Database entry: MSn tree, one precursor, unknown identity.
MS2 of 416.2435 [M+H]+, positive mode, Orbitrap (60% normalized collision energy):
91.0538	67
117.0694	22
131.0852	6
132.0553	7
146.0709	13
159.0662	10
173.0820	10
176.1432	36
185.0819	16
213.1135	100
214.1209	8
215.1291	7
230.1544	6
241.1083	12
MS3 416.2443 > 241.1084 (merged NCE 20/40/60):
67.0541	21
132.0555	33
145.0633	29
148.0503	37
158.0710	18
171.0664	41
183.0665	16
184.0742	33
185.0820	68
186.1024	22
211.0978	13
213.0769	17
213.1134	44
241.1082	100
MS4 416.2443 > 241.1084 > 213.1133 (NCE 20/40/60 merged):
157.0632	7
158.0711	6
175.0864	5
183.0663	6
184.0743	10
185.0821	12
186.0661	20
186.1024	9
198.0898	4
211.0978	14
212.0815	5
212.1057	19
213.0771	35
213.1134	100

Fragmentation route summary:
C25H30N5O+ -(C12H17N)-> C13H13N4O+ -(CO)-> C12H13N4+
- Empirical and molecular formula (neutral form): C25H29N5O
- Exam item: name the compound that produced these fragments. 3-(4-BENZYLPIPERIDINE-1-CARBONYL)-1-{PYRIDO[2,3-B]PYRAZIN-7-YL}PIPERIDINE
- Proposed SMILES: O=C(C1CCCN(c2cnc3nccnc3c2)C1)N1CCC(Cc2ccccc2)CC1
